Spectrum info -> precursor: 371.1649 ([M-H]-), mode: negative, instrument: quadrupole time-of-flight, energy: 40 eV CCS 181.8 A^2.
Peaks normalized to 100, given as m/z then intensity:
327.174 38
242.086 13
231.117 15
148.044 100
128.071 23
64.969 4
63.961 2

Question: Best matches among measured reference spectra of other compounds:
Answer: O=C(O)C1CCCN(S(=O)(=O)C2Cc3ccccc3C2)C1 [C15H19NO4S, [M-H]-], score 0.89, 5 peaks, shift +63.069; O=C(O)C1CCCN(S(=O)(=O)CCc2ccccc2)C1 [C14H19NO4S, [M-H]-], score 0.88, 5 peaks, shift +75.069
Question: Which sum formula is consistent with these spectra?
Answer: C17H28N2O5S
Question: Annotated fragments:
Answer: 327.174 C16H27N2O3S-; 242.086 C11H16NO3S-; 231.117 C10H19N2O2S-; 148.044 C5H10NO2S-; 128.071 C6H10NO2-; 64.969 HO2S-
Question: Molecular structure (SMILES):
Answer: O=C(O)C1CCCN(S(=O)(=O)C2CCCN(C(=O)C3CCCC3)C2)C1
Question: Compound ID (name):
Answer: 1-[(1-cyclopentanecarbonylpiperidin-3-yl)sulfonyl]piperidine-3-carboxylic acid
